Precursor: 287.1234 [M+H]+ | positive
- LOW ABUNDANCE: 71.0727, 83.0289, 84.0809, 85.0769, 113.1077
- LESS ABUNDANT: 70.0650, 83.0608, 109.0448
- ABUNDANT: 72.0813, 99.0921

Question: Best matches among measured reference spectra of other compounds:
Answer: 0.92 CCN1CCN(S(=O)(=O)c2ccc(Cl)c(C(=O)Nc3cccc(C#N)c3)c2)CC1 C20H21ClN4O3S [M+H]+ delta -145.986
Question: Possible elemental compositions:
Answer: C10H20F2N2O3S (-0.5 ppm), C13H19FN2O2S (+3.5 ppm), C10H23O7P (-7.0 ppm), C7H20Cl2N8 (-9.3 ppm); 33 CHNOPSFCl formulas within 10 ppm
Question: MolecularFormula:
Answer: C13H19FN2O2S
Question: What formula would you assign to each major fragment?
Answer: 109.0448 C7H6F+, 99.0921 C5H11N2+, 83.0608 C4H7N2+, 72.0813 C4H10N+, 70.0650 C4H8N+
Question: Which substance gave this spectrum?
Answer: 1-ethyl-4-(4-fluoro-3-methylbenzenesulfonyl)piperazine
Question: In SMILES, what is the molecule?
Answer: CCN1CCN(S(=O)(=O)c2ccc(F)c(C)c2)CC1
Question: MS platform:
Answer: Bruker timsTOF Pro 2
Question: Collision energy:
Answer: 60 eV
Question: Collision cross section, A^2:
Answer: 163.6
